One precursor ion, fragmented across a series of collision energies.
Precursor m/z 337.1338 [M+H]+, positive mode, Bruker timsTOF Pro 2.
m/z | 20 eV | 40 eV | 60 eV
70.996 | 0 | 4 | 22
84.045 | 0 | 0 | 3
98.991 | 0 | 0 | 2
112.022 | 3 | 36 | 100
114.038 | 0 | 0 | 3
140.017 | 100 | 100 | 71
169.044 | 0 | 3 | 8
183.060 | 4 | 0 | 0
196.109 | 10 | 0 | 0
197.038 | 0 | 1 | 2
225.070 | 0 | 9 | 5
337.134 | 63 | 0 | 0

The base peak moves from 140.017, C6H6NOS+, at the lowest energy to 112.022, C5H6NS+, at the highest.
formula: C15H20N4O3S
smiles: Cc1nc(C)c(C(=O)N2CCOC(c3nnc(C(C)C)o3)C2)s1
